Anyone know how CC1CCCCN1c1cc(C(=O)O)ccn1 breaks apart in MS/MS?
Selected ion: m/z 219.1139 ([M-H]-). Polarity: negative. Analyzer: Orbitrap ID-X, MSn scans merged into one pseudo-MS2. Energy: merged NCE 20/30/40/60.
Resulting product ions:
**strong (over 30%)** 175.1236 / 219.1131 / 117.0456 / 93.0456
**medium (5 to 30%)** 161.0351
**weak (up to 5%)** 91.0299 / 40.0190 / 66.0347
